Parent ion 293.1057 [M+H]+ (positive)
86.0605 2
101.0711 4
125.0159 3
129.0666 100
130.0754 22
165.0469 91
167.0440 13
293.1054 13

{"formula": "C15H17ClN2O2", "precursor_ion": "C15H18ClN2O2+", "fragments": "165.0469 C10H10Cl+; 129.0666 C5H9N2O2+; 125.0159 C7H6Cl+; 101.0711 C4H9N2O+", "groups": "imide; urea; benzene ring; aryl chloride", "smiles": "CN1C(=O)N(C2CC(c3ccc(Cl)cc3)C2)C(=O)C1C", "instrument": "Bruker timsTOF Pro 2", "collision_energy": "20 eV", "ccs": "173.0"}
